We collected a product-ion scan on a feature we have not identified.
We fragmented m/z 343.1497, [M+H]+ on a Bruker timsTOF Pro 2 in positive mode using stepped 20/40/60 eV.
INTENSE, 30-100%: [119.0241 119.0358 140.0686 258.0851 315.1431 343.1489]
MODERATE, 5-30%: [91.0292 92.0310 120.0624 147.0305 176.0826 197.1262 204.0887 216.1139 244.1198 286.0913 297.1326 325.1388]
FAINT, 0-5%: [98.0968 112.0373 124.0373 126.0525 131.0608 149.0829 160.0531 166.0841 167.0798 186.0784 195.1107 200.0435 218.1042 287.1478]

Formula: C14H17F3N6O
Smiles: CC1CN(C(=O)c2ccc3[nH]nnc3n2)CC(C)N1CC(F)(F)F
Name: (2R,6S)-2,6-dimethyl-4-{1H-[1,2,3]triazolo[4,5-b]pyridine-5-carbonyl}-1-(2,2,2-trifluoroethyl)piperazine
